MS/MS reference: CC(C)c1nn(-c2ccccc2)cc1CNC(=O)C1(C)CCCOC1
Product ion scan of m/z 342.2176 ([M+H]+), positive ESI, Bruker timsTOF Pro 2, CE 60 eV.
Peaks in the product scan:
strong (>30%): 117.0584 128.0510 [C9H6N+] 130.0662 157.0779 [C10H9N2+] 159.0929 [C10H11N2+] 171.0927 [C11H11N2+] 199.1240 [C13H15N2+]
medium (5-30%): 77.0396 [C6H5+] 103.0555 104.0508 [C7H6N+] 140.0501 [C10H6N+] 142.0533 [C9H6N2+] 145.0775 [C9H9N2+] 158.0854 [C10H10N2+] 183.0936 [C12H11N2+] 185.1080 [C12H13N2+]
CCS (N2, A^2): 189.0
